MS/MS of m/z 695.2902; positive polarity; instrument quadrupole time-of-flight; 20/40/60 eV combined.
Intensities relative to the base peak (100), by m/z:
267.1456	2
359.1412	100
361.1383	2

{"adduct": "[2M+Na]+", "formula": "C17H24N2O3S"}
